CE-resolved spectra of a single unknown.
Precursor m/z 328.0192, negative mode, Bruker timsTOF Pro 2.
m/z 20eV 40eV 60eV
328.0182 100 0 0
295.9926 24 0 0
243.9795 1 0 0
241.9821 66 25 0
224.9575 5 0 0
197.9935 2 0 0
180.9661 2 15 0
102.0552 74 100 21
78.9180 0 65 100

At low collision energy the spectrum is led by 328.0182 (C13H15BrNO4-); at high energy, 78.9180 (Br-) takes over.
ADDUCT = [M-H]-
FORMULA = C13H16BrNO4
SMILES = COCCC(=O)NC(CC(=O)O)c1cccc(Br)c1
